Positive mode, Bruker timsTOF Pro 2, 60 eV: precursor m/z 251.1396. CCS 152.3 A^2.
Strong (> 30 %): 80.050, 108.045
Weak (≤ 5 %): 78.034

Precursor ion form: [M+H]+. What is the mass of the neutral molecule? 250.1317. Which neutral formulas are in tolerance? C10H19FN2O4 (-2.2 ppm), C13H18N2O3 (+2.3 ppm), C11H23O4P (-4.3 ppm), C7H19N6O2P (+6.4 ppm); 10 CHNOPSFCl formulas within 10 ppm. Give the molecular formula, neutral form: C13H18N2O3. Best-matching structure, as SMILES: Cn1cccc1C(=O)N(CC(C)C(=O)O)C1CC1.
